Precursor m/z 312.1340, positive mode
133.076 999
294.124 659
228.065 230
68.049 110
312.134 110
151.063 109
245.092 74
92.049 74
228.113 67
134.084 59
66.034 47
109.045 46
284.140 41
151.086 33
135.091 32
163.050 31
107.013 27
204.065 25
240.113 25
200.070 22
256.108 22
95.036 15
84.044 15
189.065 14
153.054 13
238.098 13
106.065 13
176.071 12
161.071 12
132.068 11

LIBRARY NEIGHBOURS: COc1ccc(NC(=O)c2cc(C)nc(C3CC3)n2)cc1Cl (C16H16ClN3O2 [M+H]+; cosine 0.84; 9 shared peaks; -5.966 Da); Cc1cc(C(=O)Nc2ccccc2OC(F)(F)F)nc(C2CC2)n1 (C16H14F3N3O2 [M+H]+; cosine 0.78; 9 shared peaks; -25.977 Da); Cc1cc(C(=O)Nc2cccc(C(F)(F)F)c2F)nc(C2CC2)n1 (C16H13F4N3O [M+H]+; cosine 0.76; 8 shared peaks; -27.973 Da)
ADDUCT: [M+H]+
NEUTRAL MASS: 311.1270
CANDIDATE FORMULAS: C17H17N3O3 (-0.9 ppm), C9H21N5O5S (+1.2 ppm), C11H18N7O2P (+2.5 ppm), C10H14FN9O2 (+4.1 ppm), C14H18FN3O4 (-4.5 ppm); 19 CHNOPSFCl formulas within 5 ppm
FORMULA: C17H17N3O3
PRECURSOR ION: C17H18N3O3+
FRAGMENTS: 294.124 C17H16N3O2+, 151.063 C8H9NO2+, 133.076 C8H9N2+
SMILES: c1cc2c(cc1NC(=O)c1cc(C)nc(C3CC3)n1)OCCO2
INSTRUMENT: Orbitrap ID-X
COLLISION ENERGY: NCE 45%
